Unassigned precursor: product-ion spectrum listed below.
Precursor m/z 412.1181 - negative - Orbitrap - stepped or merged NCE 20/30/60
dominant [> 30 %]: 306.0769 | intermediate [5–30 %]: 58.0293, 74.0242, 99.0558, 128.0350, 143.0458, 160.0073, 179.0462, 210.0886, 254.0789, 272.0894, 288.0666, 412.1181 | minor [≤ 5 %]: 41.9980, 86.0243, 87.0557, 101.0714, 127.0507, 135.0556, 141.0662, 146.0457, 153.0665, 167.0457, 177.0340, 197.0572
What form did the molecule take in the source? [M-H]-. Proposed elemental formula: C17H23N3O7S. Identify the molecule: S-(4-Hydroxybenzyl)glutathione. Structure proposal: NC(CCC(=O)NC(CSCc1ccc(O)cc1)C(=O)NCC(=O)O)C(=O)O. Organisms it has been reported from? Gastrodia elata.
